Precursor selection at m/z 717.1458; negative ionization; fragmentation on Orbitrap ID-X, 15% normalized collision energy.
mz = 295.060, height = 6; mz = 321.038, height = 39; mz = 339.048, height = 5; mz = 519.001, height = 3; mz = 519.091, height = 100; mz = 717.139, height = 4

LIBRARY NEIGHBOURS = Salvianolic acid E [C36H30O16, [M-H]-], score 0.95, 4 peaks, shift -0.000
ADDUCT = [M-H]-
FORMULA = C36H30O16
FRAGMENTS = 519.091 C27H19O11-; 295.060 C17H11O5-
CLASS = 2-arylbenzofuran flavonoids
NP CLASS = Shikimates and Phenylpropanoids > Lignans > Neolignans
GROUPS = carboxylic acid; ester; phenol; benzene ring
SMILES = O=C(C=Cc1ccc(O)c2c1C(C(=O)OC(Cc1ccc(O)c(O)c1)C(=O)O)C(c1ccc(O)c(O)c1)O2)OC(Cc1ccc(O)c(O)c1)C(=O)O
NAME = Salvianolic acid B
REPORTED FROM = Salvia miltiorrhiza, Salvia yunnanensis, Salvia chinensis, Lithospermum erythrorhizon, among others
